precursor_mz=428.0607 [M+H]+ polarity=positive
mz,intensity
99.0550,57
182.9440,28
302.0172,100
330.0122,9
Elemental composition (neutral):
C20H18BrN3O3
Molecular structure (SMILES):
Cc1cc(NC(=O)C(Cc2ccccc2)NC(=O)c2cccc(Br)c2)no1
Instrument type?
Orbitrap ID-X
Energy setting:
NCE 20
